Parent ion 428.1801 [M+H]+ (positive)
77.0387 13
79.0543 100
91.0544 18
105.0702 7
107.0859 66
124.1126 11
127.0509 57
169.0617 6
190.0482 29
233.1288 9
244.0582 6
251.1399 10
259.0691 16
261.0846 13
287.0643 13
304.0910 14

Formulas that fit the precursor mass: C14H28F2N7O2PS (-0.6 ppm), C20H24F3N3O4 (+2.2 ppm), C16H23F2N9OS (+3.3 ppm), C14H27ClFN7O5 (-4.2 ppm); 149 CHNOPSFCl formulas within 10 ppm. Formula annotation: C20H24F3N3O4. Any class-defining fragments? 77.0387 = phenyl. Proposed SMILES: C1(=O)C(NC(=O)NCC2CCC3(CCC3)O2)CCN1c1cccc(OC(F)(F)F)c1. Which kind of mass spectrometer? Bruker timsTOF Pro 2. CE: 40 eV. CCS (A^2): 191.0.
